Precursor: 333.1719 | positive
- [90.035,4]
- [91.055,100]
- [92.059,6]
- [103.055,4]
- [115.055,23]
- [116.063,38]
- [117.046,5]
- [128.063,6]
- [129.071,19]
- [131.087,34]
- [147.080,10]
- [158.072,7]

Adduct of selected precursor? [M+H]+. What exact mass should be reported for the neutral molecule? 332.1637. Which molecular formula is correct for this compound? C20H20N4O. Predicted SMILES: Cc1nc(-c2cccc(NC(=O)C3(c4ccccc4C)CC3)c2)n[nH]1. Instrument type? Bruker timsTOF Pro 2. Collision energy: 60 eV. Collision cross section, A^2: 191.0.
